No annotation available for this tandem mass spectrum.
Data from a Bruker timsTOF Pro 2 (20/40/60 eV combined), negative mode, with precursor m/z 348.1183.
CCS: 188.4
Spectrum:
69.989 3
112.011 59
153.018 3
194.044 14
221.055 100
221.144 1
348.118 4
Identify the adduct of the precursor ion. [M-H]-. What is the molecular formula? C17H20FN3O2S. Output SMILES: CCNC(=O)CCC(=O)Nc1nc(C)c(Cc2ccc(F)cc2)s1.
